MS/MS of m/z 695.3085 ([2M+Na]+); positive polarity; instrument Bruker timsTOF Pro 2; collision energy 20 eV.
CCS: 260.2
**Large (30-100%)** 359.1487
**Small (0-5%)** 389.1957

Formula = C19H20N4O2
Precursor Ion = C38H40N8NaO4+
